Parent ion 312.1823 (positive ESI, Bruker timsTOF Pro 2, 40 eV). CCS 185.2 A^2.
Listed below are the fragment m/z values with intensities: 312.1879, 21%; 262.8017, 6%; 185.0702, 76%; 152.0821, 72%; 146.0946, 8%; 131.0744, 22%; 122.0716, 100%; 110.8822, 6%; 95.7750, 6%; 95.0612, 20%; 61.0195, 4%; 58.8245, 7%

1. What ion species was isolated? [M+H]+
2. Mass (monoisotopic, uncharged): 311.1746
3. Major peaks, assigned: 152.0821 C7H10N3O+; 131.0744 C9H9N+; 122.0716 C6H8N3+; 95.0612 C5H7N2+
4. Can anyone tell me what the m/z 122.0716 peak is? C6H8N3+
5. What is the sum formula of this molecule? C17H21N5O
6. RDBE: 10
7. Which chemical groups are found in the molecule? amide; pyridine; pyrrolidine; pyrimidine
8. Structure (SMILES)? CNc1nc(C)cc(C(=O)N2CCC(Cc3ccncc3)C2)n1
9. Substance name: N,4-dimethyl-6-{3-[(pyridin-4-yl)methyl]pyrrolidine-1-carbonyl}pyrimidin-2-amine
